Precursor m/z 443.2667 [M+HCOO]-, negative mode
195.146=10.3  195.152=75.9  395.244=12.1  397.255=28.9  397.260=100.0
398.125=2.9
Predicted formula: C23H34N4O2
Write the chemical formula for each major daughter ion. 397.260 C23H33N4O2-
Compound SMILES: CC(=O)N1CCN(C(=O)NCCN2c3ccccc3CC2C)CC12CCCCC2
Instrument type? Bruker timsTOF Pro 2
CE: 20 eV
Collision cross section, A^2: 209.8
